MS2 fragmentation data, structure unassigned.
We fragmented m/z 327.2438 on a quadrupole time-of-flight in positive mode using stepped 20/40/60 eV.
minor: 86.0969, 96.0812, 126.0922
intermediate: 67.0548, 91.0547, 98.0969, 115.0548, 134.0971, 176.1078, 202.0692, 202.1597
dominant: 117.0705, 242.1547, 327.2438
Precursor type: [M+H]+. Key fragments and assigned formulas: 242.1547 C16H20NO+; 176.1078 C11H14NO+; 134.0971 C9H12N+; 117.0705 C9H9+; 91.0547 C7H7+. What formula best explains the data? C21H30N2O. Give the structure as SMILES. O=C(CC1C=CCC1)NC(Cc1ccccc1)CN1CCCCC1.
